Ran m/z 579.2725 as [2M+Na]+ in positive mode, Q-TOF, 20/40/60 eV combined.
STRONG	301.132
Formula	C18H18N2O
